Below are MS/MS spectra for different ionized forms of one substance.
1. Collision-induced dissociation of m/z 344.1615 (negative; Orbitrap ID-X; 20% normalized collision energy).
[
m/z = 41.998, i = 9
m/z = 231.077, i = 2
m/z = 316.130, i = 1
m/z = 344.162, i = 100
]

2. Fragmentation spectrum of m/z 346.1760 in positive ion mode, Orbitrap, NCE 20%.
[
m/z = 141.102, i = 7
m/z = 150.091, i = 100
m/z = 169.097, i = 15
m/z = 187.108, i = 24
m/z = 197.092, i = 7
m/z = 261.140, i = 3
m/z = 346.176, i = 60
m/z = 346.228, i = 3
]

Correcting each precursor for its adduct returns 345.1688 from 344.1615 as [M-H]-, 345.1687 from 346.1760 as [M+H]+.
Proposed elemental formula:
C18H23N3O4
Assigned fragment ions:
from the [M+H]+ precursor, 197.092 C9H13N2O3+, 169.097 C8H13N2O2+, 150.091 C9H12NO+, 141.102 C7H13N2O+
What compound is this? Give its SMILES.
CCC1(CC)NC(=O)N(CC(=O)N2CCc3ccc(O)cc3C2)C1=O
